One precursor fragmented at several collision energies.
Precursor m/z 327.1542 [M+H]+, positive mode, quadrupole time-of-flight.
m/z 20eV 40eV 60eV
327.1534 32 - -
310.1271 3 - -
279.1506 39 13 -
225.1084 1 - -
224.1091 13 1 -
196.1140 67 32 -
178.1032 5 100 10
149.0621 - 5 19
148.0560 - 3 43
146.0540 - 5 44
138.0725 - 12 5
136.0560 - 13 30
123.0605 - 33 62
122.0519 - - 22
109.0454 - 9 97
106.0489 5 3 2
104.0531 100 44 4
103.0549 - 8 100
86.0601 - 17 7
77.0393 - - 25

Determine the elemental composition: C16H23FN2O2S. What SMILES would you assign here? O=C(C(N)CCSC)N1CC(C)OC(c2ccc(F)cc2)C1.
